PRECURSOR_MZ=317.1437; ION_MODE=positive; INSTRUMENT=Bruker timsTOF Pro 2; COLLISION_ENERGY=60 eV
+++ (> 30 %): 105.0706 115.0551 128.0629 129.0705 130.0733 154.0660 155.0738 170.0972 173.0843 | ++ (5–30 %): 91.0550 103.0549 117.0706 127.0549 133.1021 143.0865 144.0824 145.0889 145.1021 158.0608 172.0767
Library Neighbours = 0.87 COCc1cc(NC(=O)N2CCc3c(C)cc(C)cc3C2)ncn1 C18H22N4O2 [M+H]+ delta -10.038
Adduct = [M+H]+
Neutral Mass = 316.1358
Candidate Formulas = C16H20N4OS (+2.0 ppm), C14H27Cl2FO2 (-2.5 ppm), C15H22ClFN2O2 (+3.3 ppm), C9H17FN10S (+6.9 ppm), C10H20ClF3N6 (-8.2 ppm); 43 CHNOPSFCl formulas within 10 ppm
Formula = C16H20N4OS
Fragments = 173.0843 C6H13N4S+, 128.0629 C10H8+, 105.0706 C8H9+
Smiles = Cc1cc(C)c2c(c1)CN(C(=O)NC(C)c1csnn1)CC2
